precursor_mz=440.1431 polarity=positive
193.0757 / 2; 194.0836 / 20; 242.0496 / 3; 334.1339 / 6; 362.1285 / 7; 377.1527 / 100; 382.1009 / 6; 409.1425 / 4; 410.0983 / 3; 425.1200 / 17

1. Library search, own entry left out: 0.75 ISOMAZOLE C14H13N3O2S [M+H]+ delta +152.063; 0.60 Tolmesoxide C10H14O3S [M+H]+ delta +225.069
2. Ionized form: [M+H]+
3. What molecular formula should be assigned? C26H21N3O2S
4. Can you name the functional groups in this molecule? methoxy, benzene ring, pyridine, imidazole
5. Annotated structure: COc1ccc2cc(-c3nc(-c4ccc([S+](C)[O-])cc4)[nH]c3-c3ccncc3)ccc2c1
6. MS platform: Orbitrap ID-X
7. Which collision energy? NCE 60%
